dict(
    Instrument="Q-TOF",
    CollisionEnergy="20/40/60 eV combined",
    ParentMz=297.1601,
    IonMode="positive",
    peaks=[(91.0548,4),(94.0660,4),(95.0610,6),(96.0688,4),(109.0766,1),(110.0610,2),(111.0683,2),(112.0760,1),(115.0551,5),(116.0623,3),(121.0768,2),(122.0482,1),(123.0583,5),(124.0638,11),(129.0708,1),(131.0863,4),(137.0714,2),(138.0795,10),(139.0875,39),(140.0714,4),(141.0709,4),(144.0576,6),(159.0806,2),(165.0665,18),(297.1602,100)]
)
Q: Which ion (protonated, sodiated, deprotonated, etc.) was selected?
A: [M+H]+
Q: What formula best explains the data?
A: C18H20N2O2
Q: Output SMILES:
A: Cc1cc(=O)n(C)cc1NC(=O)C1CC1c1ccccc1C
